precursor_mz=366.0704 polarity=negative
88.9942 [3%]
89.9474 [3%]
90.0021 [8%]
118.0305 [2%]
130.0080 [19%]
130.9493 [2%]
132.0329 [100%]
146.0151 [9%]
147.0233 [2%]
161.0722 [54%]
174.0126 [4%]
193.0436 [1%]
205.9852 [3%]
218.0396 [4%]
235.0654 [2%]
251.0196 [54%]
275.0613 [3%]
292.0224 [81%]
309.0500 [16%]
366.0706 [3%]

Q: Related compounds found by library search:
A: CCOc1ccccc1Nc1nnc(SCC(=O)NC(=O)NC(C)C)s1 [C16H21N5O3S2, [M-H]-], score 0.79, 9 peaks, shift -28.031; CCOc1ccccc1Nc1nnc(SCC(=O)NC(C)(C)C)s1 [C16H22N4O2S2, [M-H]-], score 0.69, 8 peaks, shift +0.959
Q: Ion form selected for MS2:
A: [M-H]-
Q: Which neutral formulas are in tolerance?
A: C13H16ClF6NO2 (+0.8 ppm), C14H17N5O3S2 (+1.1 ppm), C9H18ClF3N5O3P (-3.0 ppm); 138 CHNOPSFCl formulas within 10 ppm
Q: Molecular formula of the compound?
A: C14H17N5O3S2
Q: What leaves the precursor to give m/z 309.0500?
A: C2H3NO
Q: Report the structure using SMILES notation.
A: CCOc1ccccc1Nc1nnc(SCC(=O)NC(=O)NC)s1
Q: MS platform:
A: Bruker timsTOF Pro 2
Q: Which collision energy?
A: stepped 20/40/60 eV
Q: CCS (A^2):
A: 189.6
